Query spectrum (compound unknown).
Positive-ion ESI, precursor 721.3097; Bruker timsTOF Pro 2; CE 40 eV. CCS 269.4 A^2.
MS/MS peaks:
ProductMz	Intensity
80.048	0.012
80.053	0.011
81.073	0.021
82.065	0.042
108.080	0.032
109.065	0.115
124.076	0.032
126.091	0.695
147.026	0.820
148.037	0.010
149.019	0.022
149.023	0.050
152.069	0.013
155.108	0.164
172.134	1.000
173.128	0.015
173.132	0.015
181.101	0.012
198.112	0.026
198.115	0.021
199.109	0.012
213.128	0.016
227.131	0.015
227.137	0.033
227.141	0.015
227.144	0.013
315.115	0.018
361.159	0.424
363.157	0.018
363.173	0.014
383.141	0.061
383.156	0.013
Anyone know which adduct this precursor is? [2M+H]+. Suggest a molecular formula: C19H24N2O3S. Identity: 1-[(1-benzothiophen-3-yl)methyl]-3-{3-ethoxy-5-oxaspiro[3.4]octan-1-yl}urea. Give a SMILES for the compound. O=C(NCc1csc2ccccc12)NC1CC(OCC)C12CCCO2.
